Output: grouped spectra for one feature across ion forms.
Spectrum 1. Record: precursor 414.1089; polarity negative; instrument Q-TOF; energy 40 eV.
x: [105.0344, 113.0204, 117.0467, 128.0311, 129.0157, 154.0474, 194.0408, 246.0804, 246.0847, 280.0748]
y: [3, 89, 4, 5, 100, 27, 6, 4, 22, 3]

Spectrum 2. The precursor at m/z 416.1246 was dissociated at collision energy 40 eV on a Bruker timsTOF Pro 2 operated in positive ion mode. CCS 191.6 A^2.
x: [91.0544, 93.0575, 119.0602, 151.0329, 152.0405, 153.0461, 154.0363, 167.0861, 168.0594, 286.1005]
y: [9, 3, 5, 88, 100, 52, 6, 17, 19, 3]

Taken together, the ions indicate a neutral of 415.1162 from 414.1089 as [M-H]-, 415.1173 from 416.1246 as [M+H]+.
{"formula": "C21H19F2N3O2S", "fragments": "from the [M-H]- precursor, 154.0474 C8H6F2N-; 129.0157 C6H3F2O-; 113.0204 C6H3F2-", "smiles": "Nc1nc2c(s1)CC(NC(=O)C(Oc1ccc(F)c(F)c1)c1ccccc1)CC2"}
